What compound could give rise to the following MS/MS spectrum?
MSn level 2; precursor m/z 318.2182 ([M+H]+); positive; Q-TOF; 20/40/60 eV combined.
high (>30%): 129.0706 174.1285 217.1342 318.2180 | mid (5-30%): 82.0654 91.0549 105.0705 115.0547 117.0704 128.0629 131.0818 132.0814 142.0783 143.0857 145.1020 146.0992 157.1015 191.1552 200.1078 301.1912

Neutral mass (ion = [M+H]+): 318.2182 - 1.0073 = 317.2109 Da.
12 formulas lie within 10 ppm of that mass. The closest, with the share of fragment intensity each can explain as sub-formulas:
C18H27N3O2 +1.9 ppm, 98%
C8H25F2N9O2 +3.1 ppm, 46%
C16H32NO3P -3.3 ppm, 38%
C13H28ClN7 +4.6 ppm, 32%
C11H24FN9O +6.7 ppm, 77%
best_formula=C18H27N3O2 ppm_error=+1.9 rdbe=7
Diagnostic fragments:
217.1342 C13H17N2O+, loss of C5H11NO
174.1285 C12H16N+, loss of C6H12N2O2
132.0814 C9H10N+, loss of C9H18N2O2
129.0706 C10H9+, loss of C8H19N3O2
91.0549 C7H7+, loss of C11H21N3O2
Conclusion: 4-(aminomethyl)-N-[(3S)-oxan-3-yl]-4-phenylpiperidine-1-carboxamide, C18H27N3O2, NCC1(c2ccccc2)CCN(C(=O)NC2CCCOC2)CC1.
